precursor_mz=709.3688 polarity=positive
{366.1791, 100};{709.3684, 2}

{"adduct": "[2M+Na]+", "formula": "C19H25N3O3", "precursor_ion": "C38H50N6NaO6+", "rdbe": "9", "instrument": "Bruker timsTOF Pro 2", "collision_energy": "20 eV", "ccs": "267.9"}
